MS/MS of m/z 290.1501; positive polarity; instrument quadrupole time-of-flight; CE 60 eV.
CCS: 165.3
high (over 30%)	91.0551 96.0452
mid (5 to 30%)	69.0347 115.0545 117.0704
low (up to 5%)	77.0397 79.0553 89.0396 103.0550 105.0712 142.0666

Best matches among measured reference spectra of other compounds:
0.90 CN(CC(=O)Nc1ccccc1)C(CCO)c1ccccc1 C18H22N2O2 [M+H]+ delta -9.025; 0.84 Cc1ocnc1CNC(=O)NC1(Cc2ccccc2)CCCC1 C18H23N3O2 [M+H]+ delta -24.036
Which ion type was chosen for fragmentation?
[M+H]+
Anyone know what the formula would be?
C15H19N3O3
Annotate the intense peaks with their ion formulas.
117.0704 C9H9+, 115.0545 C9H7+, 103.0550 C8H7+, 96.0452 C5H6NO+, 91.0551 C7H7+
Are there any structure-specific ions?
91.0551 = benzyl/tropylium
2D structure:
Cc1ocnc1CNC(=O)NC(CO)Cc1ccccc1
